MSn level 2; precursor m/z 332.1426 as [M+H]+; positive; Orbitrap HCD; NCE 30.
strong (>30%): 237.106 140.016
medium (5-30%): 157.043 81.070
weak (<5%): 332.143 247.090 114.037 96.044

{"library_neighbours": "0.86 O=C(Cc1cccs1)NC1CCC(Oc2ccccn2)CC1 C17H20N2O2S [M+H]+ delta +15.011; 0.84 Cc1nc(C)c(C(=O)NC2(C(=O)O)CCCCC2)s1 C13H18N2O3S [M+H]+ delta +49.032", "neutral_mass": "331.1354", "candidate_formulas": "C17H21N3O2S (-0.4 ppm), C16H23ClFNO3 (+0.8 ppm), C9H25N5O4S2 (+1.6 ppm), C10H18FN9OS (+4.3 ppm); 26 CHNOPSFCl formulas within 5 ppm", "formula": "C17H21N3O2S", "rdbe": "9", "smiles": "Cc1nc(C)c(C(=O)NC2CCC(Oc3ccccn3)CC2)s1"}
